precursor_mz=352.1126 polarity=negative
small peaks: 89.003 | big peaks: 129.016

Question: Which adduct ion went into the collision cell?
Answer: [M+HCOO]-
Question: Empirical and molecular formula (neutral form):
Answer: C15H15F2N3O2
Question: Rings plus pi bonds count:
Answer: 9
Question: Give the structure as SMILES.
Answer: O=C(NCCOc1ccc(F)c(F)c1)NCc1ccncc1
Question: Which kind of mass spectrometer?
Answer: Bruker timsTOF Pro 2
Question: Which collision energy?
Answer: 40 eV
Question: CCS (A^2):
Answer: 183.8
